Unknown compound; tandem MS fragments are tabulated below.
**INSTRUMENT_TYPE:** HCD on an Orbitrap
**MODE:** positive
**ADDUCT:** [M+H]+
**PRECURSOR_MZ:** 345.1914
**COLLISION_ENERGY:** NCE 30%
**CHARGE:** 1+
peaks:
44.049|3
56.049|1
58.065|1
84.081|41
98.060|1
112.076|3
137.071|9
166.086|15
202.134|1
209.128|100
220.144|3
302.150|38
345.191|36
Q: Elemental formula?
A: C18H24N4O3
Q: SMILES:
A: O=C1CC(C(=O)N2CCC(COc3ccc(C4CC4)nn3)C2)CN1C
